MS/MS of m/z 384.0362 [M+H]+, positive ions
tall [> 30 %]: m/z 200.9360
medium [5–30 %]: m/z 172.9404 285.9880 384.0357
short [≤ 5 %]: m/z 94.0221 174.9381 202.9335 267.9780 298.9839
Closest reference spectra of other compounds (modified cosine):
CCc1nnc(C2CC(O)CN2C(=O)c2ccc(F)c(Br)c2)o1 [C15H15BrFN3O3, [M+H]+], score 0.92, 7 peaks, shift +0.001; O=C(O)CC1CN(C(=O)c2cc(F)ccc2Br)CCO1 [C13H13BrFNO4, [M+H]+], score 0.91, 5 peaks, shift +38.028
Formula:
C15H15BrFN3O3
Fragment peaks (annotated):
285.9880 C11H10BrFNO2+, 200.9360 C7H3BrFO+, 172.9404 C6H3BrF+
Identify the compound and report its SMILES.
CCc1nnc(C2CC(O)CN2C(=O)c2cc(F)cc(Br)c2)o1
Instrument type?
Bruker timsTOF Pro 2
Energy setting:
20/40/60 eV combined
CCS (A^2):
180.2
